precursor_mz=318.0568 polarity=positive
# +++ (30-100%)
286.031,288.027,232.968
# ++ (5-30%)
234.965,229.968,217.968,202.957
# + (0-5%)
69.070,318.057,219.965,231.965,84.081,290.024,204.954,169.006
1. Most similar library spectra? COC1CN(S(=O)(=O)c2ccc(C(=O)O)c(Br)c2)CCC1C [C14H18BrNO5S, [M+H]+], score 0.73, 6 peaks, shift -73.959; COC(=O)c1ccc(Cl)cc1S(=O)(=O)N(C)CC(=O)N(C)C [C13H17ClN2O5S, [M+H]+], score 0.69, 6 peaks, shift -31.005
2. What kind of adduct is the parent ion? [M+H]+
3. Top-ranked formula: C13H16ClNO4S
4. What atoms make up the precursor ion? C13H17ClNO4S+
5. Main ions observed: 286.031 C12H13ClNO3S+, 232.968 C8H6ClO4S+, 229.968 C8H5ClNO3S+, 217.968 C7H5ClNO3S+, 202.957 C7H4ClO3S+
6. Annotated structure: COC(=O)c1ccc(Cl)cc1S(=O)(=O)N1CCCCC1
7. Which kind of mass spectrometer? Bruker timsTOF Pro 2
8. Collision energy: 20 eV
9. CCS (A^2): 162.9
